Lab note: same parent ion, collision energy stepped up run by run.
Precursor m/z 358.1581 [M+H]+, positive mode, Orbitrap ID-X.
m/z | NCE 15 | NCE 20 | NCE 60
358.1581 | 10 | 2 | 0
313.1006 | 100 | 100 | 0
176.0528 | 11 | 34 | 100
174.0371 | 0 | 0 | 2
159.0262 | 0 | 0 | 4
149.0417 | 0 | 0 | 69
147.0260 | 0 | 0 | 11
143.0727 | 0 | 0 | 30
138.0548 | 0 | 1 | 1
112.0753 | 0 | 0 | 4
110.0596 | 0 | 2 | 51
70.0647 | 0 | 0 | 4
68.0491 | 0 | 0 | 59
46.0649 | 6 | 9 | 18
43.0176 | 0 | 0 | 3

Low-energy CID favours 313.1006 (C17H17N2O2S+), whereas high-energy CID favours 176.0528 (C10H10NS+).
{"fragments": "313.1006 C17H17N2O2S+, 176.0528 C10H10NS+, 149.0417 C9H9S+, 147.0260 C9H7S+, 110.0596 C6H8NO+, 68.0491 C4H6N+, 46.0649 C2H8N+", "formula": "C19H23N3O2S", "smiles": "Cc1noc(C)c1CC(=O)NCC(c1csc2ccccc12)N(C)C"}
